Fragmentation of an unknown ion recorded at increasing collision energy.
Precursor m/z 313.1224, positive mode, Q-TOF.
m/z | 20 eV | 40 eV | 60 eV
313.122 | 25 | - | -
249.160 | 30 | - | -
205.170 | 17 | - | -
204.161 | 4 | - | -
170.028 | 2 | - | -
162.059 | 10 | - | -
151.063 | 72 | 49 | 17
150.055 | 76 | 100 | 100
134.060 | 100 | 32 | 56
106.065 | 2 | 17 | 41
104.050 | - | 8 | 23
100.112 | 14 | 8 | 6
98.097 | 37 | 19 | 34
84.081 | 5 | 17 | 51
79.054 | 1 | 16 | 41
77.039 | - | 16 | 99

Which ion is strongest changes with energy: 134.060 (C8H8NO+) at the low end, 150.055 (C8H8NO2+) at the high end.
Adduct: [M+H]+
Formula: C14H20N2O4S
Smiles: CC1CCCN(S(=O)(=O)N(C)c2ccc(C(=O)O)cc2)C1
